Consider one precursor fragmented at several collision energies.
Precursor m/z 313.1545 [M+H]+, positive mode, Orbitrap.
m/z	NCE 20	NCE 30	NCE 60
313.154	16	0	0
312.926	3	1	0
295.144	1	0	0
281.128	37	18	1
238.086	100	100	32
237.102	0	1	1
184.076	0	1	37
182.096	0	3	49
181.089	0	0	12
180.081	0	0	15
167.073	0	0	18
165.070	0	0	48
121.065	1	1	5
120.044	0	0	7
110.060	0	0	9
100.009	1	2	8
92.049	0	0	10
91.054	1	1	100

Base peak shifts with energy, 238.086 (C15H12NO2+) first, then 91.054 (C7H7+) at the top of the ramp.
fragments	281.128 C17H17N2O2+; 238.086 C15H12NO2+; 182.096 C13H12N+; 181.089 C13H11N+; 180.081 C13H10N+; 92.049 C6H6N+; 91.054 C7H7+
formula	C18H20N2O3
smiles	O=C(Cc1ccccc1)Nc1cccc(C(=O)NCCOC)c1
